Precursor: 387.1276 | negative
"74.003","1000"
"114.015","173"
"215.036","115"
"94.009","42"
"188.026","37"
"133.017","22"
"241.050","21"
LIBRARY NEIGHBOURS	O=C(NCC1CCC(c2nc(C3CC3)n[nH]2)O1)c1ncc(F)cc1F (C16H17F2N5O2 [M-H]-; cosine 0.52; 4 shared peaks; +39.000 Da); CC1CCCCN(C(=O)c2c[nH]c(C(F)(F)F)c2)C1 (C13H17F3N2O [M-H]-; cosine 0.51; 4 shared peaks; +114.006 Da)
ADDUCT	[M-H]-
CANDIDATE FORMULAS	C19H18F2N4O3 (+0.5 ppm), C15H30Cl2N2O3S (-1.4 ppm), C16H25ClF4N2S (-3.7 ppm), C19H21FN4O2S (-5.3 ppm); 128 CHNOPSFCl formulas within 10 ppm
FORMULA	C19H18F2N4O3
FRAGMENTS	114.015 C5H2F2N-, 94.009 C5HFN-, 74.003 C5N-
SMILES	COc1ccc(Cn2ncc(C)c2NC(=O)c2ncc(F)cc2F)cc1OC
INSTRUMENT	Bruker timsTOF Pro 2
COLLISION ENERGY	60 eV
CCS	199.3
